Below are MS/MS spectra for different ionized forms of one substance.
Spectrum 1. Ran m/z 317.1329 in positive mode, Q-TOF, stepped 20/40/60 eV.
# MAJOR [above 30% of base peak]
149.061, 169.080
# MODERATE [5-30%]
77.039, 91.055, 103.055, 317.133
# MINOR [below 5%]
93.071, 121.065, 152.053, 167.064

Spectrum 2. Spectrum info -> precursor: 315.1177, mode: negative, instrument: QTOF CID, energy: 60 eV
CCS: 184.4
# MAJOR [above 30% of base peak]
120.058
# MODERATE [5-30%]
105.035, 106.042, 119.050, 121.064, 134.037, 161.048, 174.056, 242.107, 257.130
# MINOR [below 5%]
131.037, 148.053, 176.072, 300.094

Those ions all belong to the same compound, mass 316.1256 from 317.1329 as [M+H]+; 316.1250 from 315.1177 as [M-H]-.
Formula	C17H20N2O2S
Fragments	from the [M-H]- precursor, 174.056 C10H8NO2-, 161.048 C9H7NO2-, 120.058 C8H8O-, 119.050 C8H7O-, 105.035 C7H5O-
Name	2-ethyl-4-[4-(1,3-thiazol-2-yl)piperidine-1-carbonyl]phenol
Smiles	CCc1cc(C(=O)N2CCC(c3nccs3)CC2)ccc1O
